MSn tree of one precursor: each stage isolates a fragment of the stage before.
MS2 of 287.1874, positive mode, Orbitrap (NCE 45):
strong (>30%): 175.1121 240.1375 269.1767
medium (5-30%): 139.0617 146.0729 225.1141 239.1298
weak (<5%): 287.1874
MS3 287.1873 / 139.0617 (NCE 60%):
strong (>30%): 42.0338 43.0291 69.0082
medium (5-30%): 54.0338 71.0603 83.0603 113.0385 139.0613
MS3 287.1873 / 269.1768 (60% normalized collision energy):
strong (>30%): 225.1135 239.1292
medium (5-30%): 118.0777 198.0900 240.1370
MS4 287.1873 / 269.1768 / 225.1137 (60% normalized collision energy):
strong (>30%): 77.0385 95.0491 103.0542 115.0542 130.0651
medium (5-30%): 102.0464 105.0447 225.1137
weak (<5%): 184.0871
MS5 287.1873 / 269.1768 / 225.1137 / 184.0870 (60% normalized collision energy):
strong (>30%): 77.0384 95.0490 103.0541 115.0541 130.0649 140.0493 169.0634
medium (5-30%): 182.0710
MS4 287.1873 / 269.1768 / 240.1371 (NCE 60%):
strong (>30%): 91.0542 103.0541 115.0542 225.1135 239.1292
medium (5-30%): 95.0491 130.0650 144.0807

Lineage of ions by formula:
C16H23N4O+, minus C11H16 gives C5H7N4O+
C16H23N4O+, minus H2O gives C16H21N4+, minus C3H8 gives C13H13N4+, minus C2H3N gives C11H10N3+
C16H23N4O+, minus H2O gives C16H21N4+, minus C2H5 gives C14H16N4+
{"adduct": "[M+H]+", "formula": "C16H22N4O", "smiles": "CCC(C)(C)c1ccc(C(=O)Nc2nc(C)n(C)n2)cc1"}
